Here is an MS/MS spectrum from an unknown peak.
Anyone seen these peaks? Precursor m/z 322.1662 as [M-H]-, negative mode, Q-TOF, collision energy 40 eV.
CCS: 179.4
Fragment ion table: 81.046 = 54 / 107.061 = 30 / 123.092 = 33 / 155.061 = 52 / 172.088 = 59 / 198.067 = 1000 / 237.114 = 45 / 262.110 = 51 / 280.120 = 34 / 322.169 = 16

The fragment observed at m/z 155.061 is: C10H7N2-. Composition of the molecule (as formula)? C18H21N5O. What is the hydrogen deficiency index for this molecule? 11. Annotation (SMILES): Cc1ccc(-c2ncc[nH]2)cc1NC(=O)c1cc(C)n(C(C)C)n1. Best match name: N-[5-(1H-imidazol-2-yl)-2-methylphenyl]-5-methyl-1-(propan-2-yl)-1H-pyrazole-3-carboxamide.
